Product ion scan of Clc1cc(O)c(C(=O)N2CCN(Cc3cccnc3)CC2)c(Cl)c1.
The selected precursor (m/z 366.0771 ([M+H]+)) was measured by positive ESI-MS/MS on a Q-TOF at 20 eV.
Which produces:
LOW ABUNDANCE (below 5%) | 188.951 [C7H3Cl2O2+]
LESS ABUNDANT (5-30%) | 85.076 [C4H9N2+]
ABUNDANT (above 30% of base peak) | 366.078 [C17H18Cl2N3O2+]	178.134 [C10H16N3+]	94.065 [C6H8N+]
Collision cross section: 179.9
